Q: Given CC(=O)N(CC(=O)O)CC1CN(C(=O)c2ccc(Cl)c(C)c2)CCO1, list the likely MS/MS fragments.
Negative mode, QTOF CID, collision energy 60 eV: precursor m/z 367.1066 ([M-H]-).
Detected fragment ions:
STRONG: 125.0160 [C7H6Cl-] | MEDIUM: 72.0455 [C3H6NO-] / 74.0248 [C2H4NO2-] / 146.0610 [C9H8NO-] / 169.0064 / 210.0339 / 212.0495 | WEAK: 167.0274 [C9H8ClO-] / 168.0222 [C8H7ClNO-] / 182.0382 [C9H9ClNO-] / 210.0281
CCS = 181.5
